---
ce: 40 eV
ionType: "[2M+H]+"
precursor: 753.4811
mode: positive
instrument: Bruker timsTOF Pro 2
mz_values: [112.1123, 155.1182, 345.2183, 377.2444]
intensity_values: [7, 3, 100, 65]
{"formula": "C21H32N2O4", "smiles": "COC1(C)CCCN(C(=O)NCC(C)(C)c2ccc3c(c2)OCCO3)CC1", "name": "N-[2-(2,3-dihydro-1,4-benzodioxin-6-yl)-2-methylpropyl]-4-methoxy-4-methylazepane-1-carboxamide"}
